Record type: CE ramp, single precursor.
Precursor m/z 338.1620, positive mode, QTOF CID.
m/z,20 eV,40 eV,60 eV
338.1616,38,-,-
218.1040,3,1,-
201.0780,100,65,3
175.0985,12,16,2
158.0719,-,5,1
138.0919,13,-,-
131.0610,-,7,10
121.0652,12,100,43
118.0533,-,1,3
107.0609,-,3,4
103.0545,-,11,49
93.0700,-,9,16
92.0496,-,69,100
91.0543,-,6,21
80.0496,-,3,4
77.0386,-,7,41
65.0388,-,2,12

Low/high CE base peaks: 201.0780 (C10H9N4O+) / 92.0496 (C6H6N+).
{"adduct": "[M+H]+", "fragments": "201.0780 C10H9N4O+, 175.0985 C9H11N4+, 138.0919 C8H12NO+, 121.0652 C8H9O+, 103.0545 C8H7+, 93.0700 C7H9+, 92.0496 C6H6N+, 91.0543 C7H7+", "formula": "C18H19N5O2", "smiles": "O=C(NCCc1ccccc1O)Nc1ccn(Cc2ccccn2)n1"}
